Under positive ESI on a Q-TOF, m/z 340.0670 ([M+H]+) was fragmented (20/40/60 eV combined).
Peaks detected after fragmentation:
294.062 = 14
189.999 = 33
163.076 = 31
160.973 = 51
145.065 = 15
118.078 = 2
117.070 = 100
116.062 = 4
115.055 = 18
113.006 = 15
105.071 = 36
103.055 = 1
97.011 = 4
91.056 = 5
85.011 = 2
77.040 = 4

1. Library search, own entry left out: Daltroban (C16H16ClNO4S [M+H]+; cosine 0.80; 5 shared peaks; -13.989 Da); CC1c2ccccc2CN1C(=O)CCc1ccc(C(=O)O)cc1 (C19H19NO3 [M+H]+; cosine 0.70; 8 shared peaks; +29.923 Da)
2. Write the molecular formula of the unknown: C15H17NO4S2
3. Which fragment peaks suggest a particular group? 91.056 = benzyl/tropylium; 77.040 = phenyl
4. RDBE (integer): 8
5. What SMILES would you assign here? Cc1ccc(S(=O)(=O)NCCc2ccc(CC(=O)O)cc2)s1
